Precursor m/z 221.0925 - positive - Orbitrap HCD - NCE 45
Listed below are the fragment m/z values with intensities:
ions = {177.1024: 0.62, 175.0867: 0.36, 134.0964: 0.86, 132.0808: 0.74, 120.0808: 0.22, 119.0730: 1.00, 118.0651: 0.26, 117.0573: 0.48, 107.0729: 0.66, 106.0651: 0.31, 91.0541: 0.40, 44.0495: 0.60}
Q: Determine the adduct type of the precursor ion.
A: [M+H]+
Q: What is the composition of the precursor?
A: C11H13N2O3+
Q: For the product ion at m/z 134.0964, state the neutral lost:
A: C2HNO3
Q: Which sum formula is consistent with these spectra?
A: C11H12N2O3
Q: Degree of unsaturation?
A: 7
Q: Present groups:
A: carboxylic acid; urea; benzene ring
Q: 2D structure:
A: Cc1cc(C(=O)O)ccc1N1CCNC1=O
